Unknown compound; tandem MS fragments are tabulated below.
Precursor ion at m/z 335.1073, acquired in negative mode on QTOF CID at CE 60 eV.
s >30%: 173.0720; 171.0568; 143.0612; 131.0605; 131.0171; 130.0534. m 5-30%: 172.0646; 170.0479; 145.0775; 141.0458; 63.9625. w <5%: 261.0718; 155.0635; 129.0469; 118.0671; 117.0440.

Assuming [M-H]-, subtracting the adduct gives 335.1073 + 1.0073 = 336.1146 Da for the neutral.
75 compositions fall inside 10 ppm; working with C16H20N2O4S (+0.6 ppm; RDBE 8).
With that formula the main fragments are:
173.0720 C10H9N2O-, loss of C6H10O3S
171.0568 C10H7N2O-, loss of C6H12O3S
143.0612 C9H7N2-, loss of C7H12O4S
131.0605 C8H7N2-, loss of C8H12O4S
130.0534 C8H6N2-, loss of C8H13O4S
Solution: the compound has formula C16H20N2O4S and SMILES COC(CS(=O)(=O)Nc1cccc(-c2ncco2)c1C)C1CC1.
Note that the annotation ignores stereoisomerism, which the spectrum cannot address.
